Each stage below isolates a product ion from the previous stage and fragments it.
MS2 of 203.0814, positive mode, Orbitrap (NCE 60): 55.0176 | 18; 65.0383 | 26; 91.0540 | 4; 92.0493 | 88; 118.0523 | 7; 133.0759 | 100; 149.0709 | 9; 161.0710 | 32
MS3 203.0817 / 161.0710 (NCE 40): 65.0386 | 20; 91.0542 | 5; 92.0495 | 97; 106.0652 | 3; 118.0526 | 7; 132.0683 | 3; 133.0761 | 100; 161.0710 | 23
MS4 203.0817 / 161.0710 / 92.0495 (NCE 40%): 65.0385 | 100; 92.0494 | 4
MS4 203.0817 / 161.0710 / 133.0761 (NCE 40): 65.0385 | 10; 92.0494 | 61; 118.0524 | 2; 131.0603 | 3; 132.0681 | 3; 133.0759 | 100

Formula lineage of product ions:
C11H11N2O2+, minus C2H2O gives C9H9N2O+, minus CO gives C8H9N2+
- Precursor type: [M+H-H2O]+
- Determine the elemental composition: C11H12N2O3
- Canonical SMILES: c12ccccc1n(C)c(=O)n2CCC(=O)O
